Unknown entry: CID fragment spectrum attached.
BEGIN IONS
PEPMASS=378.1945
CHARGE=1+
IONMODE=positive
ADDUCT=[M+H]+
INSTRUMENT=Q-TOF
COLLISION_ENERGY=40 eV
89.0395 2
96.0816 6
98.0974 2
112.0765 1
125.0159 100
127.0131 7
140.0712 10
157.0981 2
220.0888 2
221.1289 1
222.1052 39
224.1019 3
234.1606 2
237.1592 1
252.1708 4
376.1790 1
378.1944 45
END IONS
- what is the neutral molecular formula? C20H28ClN3O2
- Enter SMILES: C(c1ccccc1Cl)N1CCC(CNC(=O)C2CCN(C)C(=O)C2)CC1
